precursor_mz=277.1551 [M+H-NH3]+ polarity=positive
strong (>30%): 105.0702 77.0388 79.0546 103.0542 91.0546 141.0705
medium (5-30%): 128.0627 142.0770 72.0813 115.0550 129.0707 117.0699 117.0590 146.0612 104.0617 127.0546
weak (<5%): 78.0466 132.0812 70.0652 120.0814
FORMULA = C15H23N3O3
RDBE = 6
GROUPS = amide, methoxy, urea, benzene ring
SMILES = C(NC(=O)NCc1cccc(COC)c1)C(C)(C)C(N)=O
NAME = 3-[({[3-(methoxymethyl)phenyl]methyl}carbamoyl)amino]-2,2-dimethylpropanamide
INSTRUMENT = Bruker timsTOF Pro 2
COLLISION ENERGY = 60 eV
CCS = 162.4
